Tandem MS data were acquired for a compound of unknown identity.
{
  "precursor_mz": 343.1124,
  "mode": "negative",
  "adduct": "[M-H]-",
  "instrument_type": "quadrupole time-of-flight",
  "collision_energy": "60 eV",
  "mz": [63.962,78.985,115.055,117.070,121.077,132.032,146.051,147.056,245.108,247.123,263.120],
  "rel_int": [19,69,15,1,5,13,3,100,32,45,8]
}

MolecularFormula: C18H20N2O3S. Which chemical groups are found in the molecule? amide; aniline nitrogen; sulfonamide; benzene ring. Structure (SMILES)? Cc1ccc(NS(C)(=O)=O)c(NC(=O)c2cccc3c2CCC3)c1.
